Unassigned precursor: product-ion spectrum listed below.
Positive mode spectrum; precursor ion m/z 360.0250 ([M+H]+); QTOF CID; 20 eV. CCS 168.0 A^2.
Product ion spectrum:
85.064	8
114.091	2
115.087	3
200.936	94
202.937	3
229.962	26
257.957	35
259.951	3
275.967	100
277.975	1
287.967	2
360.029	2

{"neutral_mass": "359.0168", "precursor_ion": "C14H16BrFNO4+", "formula": "C14H15BrFNO4", "smiles": "O=C(O)CN(C(=O)c1cc(Br)ccc1F)C1CCOCC1"}
